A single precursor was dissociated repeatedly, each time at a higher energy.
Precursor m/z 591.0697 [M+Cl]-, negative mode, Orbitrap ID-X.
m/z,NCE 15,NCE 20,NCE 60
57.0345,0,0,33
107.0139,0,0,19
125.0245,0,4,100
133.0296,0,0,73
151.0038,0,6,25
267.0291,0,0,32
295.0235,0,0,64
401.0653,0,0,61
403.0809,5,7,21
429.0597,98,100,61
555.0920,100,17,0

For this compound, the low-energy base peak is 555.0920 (C30H19O11-) and the high-energy base peak is 125.0245 (C6H5O3-).
- Which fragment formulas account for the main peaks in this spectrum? 555.0920 C30H19O11-; 267.0291 C15H7O5-; 151.0038 C7H3O4-; 133.0296 C8H5O2-; 125.0245 C6H5O3-; 107.0139 C6H3O2-
- Chemical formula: C30H20O11
- Ontology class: Phenylpropanoids and polyketides > Flavonoids > Biflavonoids and polyflavonoids
- Enter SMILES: O=C1c2c(O)cc(O)cc2OC(c2ccc(O)c(O)c2)C1c1c(O)cc(O)c2c(=O)cc(-c3ccc(O)cc3)oc12
- What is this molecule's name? 3'-Hydroxy-Volkensiflavon
- Which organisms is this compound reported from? Garcinia nervosa
